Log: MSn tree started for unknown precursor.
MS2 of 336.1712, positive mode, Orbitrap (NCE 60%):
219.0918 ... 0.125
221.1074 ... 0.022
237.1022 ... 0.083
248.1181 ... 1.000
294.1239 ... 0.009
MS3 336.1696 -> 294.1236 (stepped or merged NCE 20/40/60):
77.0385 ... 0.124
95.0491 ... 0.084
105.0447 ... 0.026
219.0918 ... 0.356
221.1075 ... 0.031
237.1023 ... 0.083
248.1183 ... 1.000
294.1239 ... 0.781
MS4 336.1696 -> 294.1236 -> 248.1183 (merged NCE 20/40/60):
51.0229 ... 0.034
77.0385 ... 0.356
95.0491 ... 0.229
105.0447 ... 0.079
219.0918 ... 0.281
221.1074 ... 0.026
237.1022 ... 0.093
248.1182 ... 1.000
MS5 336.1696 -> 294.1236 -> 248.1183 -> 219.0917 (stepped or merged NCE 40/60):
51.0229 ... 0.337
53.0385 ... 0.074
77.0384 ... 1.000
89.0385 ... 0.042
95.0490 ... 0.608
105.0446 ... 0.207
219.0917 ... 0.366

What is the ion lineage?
C20H22N3O2+ -(C3H6)-> C17H16N3O2+ -(CH2O2)-> C16H14N3+ -(CH3N)-> C15H11N2+
Q: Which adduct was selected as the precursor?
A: [M+H]+
Q: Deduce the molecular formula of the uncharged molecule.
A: C20H21N3O2
Q: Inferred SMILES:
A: Cc1ccc2nc(NCC(=O)OC(C)C)nc(-c3ccccc3)c2c1
